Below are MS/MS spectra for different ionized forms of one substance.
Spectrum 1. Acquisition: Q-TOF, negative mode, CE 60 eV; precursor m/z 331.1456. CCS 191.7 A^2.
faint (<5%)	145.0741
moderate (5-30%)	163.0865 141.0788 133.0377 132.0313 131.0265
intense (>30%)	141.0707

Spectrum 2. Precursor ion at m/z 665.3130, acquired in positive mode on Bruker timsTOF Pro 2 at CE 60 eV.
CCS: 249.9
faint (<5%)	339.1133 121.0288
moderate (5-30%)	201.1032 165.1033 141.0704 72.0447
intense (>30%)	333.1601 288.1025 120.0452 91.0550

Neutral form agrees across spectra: 332.1529 from 331.1456 as [M-H]-; 332.1529 from 665.3130 as [2M+H]+.
Neutral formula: C21H20N2O2. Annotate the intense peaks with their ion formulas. from the [2M+H]+ precursor, 333.1601 C21H21N2O2+; 288.1025 C19H14NO2+; 120.0452 C7H6NO+; 91.0550 C7H7+; 72.0447 C3H6NO+. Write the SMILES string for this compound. CN(C)C(=O)c1ccc(NC(=O)Cc2cccc3ccccc23)cc1.
